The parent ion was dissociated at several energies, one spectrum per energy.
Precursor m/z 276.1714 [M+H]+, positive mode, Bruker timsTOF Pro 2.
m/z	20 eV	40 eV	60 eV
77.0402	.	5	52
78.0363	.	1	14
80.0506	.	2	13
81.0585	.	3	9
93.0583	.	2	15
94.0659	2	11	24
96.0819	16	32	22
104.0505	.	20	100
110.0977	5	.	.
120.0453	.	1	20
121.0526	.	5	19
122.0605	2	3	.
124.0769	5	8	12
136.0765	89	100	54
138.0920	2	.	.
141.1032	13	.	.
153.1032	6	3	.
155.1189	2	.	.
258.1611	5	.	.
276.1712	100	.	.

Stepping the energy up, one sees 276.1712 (C15H22N3O2+) lose its lead to 104.0505 (C7H6N+).
Q: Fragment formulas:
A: 141.1032 C7H13N2O+; 136.0765 C8H10NO+; 124.0769 C7H10NO+; 121.0526 C7H7NO+; 120.0453 C7H6NO+; 104.0505 C7H6N+; 96.0819 C6H10N+; 94.0659 C6H8N+
Q: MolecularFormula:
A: C15H21N3O2
Q: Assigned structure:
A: COc1cc(CCNC(=O)C23CCC2CNC3)ccn1
